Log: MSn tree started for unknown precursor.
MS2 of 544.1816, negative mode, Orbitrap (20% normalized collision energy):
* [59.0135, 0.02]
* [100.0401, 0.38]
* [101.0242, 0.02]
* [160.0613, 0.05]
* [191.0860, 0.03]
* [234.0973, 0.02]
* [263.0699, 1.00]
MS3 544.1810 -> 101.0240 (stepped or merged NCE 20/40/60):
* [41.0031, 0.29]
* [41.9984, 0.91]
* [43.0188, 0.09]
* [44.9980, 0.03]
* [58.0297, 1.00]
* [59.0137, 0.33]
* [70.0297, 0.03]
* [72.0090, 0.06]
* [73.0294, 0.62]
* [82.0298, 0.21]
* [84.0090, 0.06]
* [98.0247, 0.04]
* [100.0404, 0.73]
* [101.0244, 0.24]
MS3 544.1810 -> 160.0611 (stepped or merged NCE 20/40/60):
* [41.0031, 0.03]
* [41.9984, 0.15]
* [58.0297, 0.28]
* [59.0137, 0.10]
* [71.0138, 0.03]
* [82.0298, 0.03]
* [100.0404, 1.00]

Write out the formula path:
C27H30NO11- -(C23H25NO8)-> C4H5O3-
C27H30NO11- -(C21H20O7)-> C6H10NO4-
Q: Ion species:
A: [M+HCOO]-
Q: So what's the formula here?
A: C26H29NO9
Q: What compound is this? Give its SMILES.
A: c1(C(O)C2=C(c3ccccc3)C(OC3OC(COC)C(O)C(O)C3NC(C)=O)OC2=O)ccccc1
